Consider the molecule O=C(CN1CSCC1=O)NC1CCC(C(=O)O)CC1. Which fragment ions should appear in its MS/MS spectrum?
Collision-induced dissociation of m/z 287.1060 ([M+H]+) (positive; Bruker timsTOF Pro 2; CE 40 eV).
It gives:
79.0552:3 81.0712:14 88.0227:100 116.0174:70 126.0922:25 138.0920:10 144.0123:10 156.1025:3 166.0869:28
CCS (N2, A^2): 165.5
